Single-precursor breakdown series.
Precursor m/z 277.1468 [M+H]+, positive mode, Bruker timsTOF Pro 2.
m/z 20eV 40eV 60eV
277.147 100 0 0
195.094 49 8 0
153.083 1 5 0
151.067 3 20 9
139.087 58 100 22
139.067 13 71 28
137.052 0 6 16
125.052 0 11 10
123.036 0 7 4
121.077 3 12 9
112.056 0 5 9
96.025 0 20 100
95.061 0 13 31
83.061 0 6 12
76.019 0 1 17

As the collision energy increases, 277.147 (C14H18FN4O+) gives way to 96.025 (C5H3FN+) as the dominant ion.
Fragments	195.094 C10H12FN2O+; 151.067 C8H8FN2+; 139.087 C7H11N2O+; 139.067 C7H8FN2+; 137.052 C7H6FN2+; 125.052 C6H6FN2+; 96.025 C5H3FN+; 83.061 C4H7N2+
Formula	C14H17FN4O
Smiles	Cc1cnn(CC2CN(c3ccc(F)cn3)CCO2)c1
